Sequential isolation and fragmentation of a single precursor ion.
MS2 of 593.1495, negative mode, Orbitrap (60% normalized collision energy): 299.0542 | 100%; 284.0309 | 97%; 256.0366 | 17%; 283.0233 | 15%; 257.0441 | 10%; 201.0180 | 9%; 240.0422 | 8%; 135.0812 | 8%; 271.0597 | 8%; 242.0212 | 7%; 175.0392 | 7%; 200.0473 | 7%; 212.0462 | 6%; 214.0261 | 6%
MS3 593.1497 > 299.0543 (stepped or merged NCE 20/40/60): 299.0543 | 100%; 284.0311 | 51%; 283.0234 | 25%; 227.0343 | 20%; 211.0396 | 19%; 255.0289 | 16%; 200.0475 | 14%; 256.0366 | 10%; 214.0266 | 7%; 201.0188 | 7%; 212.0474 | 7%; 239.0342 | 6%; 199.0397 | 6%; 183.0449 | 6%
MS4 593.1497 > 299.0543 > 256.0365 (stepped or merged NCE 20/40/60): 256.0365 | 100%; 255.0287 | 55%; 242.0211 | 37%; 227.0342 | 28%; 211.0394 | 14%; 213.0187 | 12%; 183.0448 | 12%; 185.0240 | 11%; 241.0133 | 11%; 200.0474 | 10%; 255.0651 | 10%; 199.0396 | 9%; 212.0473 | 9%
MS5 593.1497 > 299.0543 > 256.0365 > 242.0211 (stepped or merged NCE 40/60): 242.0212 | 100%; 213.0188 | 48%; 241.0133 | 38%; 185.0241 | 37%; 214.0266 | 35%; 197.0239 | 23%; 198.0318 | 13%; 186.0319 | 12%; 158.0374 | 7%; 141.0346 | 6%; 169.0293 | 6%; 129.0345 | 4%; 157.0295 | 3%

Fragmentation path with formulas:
C27H29O15- -(C11H18O9)-> C16H11O6- -(C2H3O)-> C14H8O5- -(CH2)-> C13H6O5-
1. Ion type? [M-H]-
2. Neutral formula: C27H30O15
3. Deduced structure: COc1cc(OC2OC(COC3OCC(O)(CO)C3O)C(O)C(O)C2O)c2c(-c3ccc(O)c(O)c3)cc(=O)oc2c1
4. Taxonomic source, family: Rubiaceae
